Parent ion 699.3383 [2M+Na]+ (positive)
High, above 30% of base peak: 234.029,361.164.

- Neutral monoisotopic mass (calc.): 338.1743
- Top-ranked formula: C19H22N4O2
- Give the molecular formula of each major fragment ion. 361.164 C19H22N4NaO2+; 234.029 C13H4N3O2+
- Best-matching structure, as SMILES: CC(C)CCN(C(=O)c1c[nH]n2c1nc(=O)c1ccccc12)C1CC1
- MS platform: Bruker timsTOF Pro 2
- Which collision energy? 60 eV
- CCS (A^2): 269.4
